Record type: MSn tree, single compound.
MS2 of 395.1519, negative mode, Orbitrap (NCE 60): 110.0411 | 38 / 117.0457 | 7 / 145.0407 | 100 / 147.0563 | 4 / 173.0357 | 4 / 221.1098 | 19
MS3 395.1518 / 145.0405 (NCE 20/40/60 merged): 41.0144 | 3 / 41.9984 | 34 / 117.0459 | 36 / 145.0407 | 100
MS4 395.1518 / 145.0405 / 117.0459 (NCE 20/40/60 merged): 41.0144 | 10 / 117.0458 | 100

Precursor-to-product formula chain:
C21H20FN4O3-, minus C13H15FN2O2 gives C8H5N2O-, minus CO gives C7H5N2-
Adduct	[M-H]-
Formula	C21H21FN4O3
Smiles	O=C(Nc1cccc(F)c1)C1CCN(C(=O)Cn2c(=O)[nH]c3ccccc32)CC1
